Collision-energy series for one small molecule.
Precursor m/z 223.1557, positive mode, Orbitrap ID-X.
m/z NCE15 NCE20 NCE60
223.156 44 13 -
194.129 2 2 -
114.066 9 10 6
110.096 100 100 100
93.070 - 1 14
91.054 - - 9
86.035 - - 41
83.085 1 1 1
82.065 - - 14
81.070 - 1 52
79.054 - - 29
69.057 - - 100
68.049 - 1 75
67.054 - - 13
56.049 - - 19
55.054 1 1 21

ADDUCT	[M+H]+
FORMULA	C11H18N4O
SMILES	CCn1c(C2NCCC2C2CC2)n[nH]c1=O
